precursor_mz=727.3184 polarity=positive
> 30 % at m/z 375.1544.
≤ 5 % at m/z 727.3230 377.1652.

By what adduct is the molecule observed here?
[2M+Na]+
What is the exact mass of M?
352.1648
Formula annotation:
C18H20N6O2
Annotate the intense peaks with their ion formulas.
375.1544 C18H20N6NaO2+
Which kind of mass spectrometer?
Bruker timsTOF Pro 2
Collision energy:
20/40/60 eV combined
Collision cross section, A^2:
271.6
